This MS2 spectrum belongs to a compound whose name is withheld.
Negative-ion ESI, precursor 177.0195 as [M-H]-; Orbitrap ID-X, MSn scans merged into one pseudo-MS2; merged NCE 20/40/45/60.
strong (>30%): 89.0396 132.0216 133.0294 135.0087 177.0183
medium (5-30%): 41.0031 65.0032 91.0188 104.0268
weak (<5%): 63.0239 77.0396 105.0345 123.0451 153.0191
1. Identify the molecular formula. C9H6O4
2. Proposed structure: O=c1cc(O)c2ccc(O)cc2o1
3. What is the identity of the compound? 4,7-Dihydroxycoumarin
